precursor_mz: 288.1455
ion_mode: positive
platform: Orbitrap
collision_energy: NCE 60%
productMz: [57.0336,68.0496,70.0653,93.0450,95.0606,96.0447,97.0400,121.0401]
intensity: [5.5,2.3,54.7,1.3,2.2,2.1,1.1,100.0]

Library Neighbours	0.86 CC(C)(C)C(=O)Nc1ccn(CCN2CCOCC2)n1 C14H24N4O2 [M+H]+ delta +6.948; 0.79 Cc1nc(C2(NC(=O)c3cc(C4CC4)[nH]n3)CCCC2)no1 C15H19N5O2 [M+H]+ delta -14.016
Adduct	[M+H]+
Neutral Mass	287.1382
Formula	C14H17N5O2
Smiles	CCc1nc(C2CCCN2C(=O)Nc2ccncc2)no1
